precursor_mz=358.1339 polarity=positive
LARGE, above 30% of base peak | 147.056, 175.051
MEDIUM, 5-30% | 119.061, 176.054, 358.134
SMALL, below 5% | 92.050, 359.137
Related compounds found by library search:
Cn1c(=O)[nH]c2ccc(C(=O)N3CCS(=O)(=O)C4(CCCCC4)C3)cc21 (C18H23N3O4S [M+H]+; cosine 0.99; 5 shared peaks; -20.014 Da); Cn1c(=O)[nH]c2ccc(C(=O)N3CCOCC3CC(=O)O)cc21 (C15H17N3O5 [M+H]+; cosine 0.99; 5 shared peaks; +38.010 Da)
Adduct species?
[M+H]+
Neutral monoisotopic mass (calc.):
357.1259
Formula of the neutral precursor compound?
C17H19N5O2S
What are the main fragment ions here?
175.051 C9H7N2O2+; 147.056 C8H7N2O+; 119.061 C7H7N2+; 92.050 C6H6N+
What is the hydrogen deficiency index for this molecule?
11
Top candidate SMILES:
Cn1c(=O)[nH]c2cc(C(=O)N3CCCN(c4nccs4)CC3)ccc21
MS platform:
Bruker timsTOF Pro 2
CE:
20/40/60 eV combined
Collision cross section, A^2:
183.2
